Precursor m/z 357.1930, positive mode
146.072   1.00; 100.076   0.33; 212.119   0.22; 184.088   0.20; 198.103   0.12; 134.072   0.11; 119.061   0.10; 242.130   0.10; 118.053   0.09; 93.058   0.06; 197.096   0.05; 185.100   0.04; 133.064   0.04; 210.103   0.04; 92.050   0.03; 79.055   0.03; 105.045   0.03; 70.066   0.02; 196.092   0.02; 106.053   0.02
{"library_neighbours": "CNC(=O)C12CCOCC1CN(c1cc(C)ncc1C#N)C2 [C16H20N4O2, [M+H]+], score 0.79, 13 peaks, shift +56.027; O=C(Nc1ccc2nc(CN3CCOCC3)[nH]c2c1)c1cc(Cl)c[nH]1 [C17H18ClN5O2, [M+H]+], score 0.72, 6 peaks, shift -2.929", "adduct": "[M+H]+", "neutral_mass": "356.1848", "formula": "C19H24N4O3", "fragments": "212.119 C13H14N3+, 146.072 C8H8N3+, 100.076 C5H10NO+", "smiles": "Cc1cc(N2CC3COCCC3(C(=O)N3CCOCC3)C2)c(C#N)cn1", "instrument": "Bruker timsTOF Pro 2", "collision_energy": "60 eV", "ccs": "189.6"}
